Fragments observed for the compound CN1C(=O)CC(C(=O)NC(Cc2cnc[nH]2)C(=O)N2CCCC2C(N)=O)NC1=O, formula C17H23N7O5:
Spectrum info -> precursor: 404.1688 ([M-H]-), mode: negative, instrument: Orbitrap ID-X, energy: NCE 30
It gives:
medium (5 to 30%) at m/z 113.072 [C5H9N2O-], 108.056 [C5H6N3-], 232.120, 233.104 [C11H13N4O2-].
strong (over 30%) at m/z 250.130 [C11H16N5O2-], 135.067 [C6H7N4-], 179.057 [C7H7N4O2-], 136.051 [C6H6N3O-].
